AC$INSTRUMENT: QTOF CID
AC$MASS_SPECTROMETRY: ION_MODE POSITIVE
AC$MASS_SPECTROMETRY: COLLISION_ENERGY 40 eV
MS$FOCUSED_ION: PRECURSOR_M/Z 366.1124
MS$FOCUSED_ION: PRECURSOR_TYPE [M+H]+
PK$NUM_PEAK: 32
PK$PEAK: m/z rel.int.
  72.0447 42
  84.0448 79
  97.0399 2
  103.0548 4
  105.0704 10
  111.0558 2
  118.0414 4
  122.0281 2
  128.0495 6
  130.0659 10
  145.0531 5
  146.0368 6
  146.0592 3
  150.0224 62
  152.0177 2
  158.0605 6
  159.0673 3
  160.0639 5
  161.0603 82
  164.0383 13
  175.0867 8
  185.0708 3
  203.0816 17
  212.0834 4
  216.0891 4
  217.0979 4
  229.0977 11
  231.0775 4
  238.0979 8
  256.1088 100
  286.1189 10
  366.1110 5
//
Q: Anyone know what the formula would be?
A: C16H19N3O5S
Q: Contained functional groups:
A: methoxy, sulfonamide, benzene ring, morpholine
Q: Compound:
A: 4-methanesulfonyl-2-{5-[2-(2-methoxyphenyl)ethenyl]-1,3,4-oxadiazol-2-yl}morpholine
Q: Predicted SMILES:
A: COc1ccccc1C=Cc1nnc(C2CN(S(C)(=O)=O)CCO2)o1
